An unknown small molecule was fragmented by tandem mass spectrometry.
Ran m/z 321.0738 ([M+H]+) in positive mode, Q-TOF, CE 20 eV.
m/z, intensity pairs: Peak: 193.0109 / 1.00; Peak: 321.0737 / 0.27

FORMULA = C15H16N2O2S2
SMILES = CCc1ncc(S(=O)(=O)N2C3CCC2c2ccccc23)s1
